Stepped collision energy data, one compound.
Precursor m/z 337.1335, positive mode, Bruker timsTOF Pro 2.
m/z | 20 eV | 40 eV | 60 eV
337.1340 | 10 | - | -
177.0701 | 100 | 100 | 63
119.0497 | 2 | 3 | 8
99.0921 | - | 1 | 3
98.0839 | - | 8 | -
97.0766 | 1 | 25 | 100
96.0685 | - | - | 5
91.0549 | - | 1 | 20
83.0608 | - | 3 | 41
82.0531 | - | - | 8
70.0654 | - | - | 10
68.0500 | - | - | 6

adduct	[M+H]+
formula	C15H20N4O3S
smiles	Cc1cccc(-c2nc(CN3CCN(S(C)(=O)=O)CC3)no2)c1
